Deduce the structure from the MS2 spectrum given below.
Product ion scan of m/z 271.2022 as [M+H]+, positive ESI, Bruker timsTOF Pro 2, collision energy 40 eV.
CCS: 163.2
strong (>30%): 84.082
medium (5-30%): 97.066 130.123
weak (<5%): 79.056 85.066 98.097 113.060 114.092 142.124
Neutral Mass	270.1943
Precursor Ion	C14H27N2O3+
Fragments	130.123 C7H16NO+; 97.066 C6H9O+; 84.082 C5H10N+
Diagnostic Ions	84.082 = tetrahydropyridinium (piperidine type)
Formula	C14H26N2O3
Rdbe	3
Groups	amide; primary amine; piperidine
Name	1-[4-(3-ethoxypiperidine-1-carbonyl)oxan-4-yl]methanamine
Smiles	C1CC(OCC)CN(C(=O)C2(CN)CCOCC2)C1
